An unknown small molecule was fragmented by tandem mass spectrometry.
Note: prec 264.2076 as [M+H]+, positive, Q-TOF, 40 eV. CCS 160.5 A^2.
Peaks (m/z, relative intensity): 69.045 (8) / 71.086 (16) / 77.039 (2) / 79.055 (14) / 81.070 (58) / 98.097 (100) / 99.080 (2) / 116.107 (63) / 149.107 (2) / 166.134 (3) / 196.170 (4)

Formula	C15H25N3O
Smiles	CCC(CC)C(=O)NC1CCCCC1n1cccn1
